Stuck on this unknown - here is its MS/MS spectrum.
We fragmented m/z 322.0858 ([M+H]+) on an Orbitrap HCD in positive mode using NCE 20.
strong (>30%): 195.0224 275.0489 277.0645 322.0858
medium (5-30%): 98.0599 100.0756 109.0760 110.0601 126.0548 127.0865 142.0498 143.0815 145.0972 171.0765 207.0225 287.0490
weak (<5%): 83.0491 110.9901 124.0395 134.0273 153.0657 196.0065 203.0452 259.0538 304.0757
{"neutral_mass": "321.0783", "precursor_ion": "C14H16N3O4S+", "fragments": "277.0645 C13H13N2O3S+; 275.0489 C13H11N2O3S+; 195.0224 C8H7N2O2S+; 145.0972 C6H13N2O2+; 98.0599 C5H8NO+", "neutral_losses": "CH3NO (formamide (or NH3 + CO)) to 277.0645", "formula": "C14H15N3O4S", "rdbe": "9", "groups": "amide, alcohol, piperidine, thiophene", "smiles": "C(=O)(c1cc(-c2cccs2)on1)N1CCC(O)(C(N)=O)CC1"}
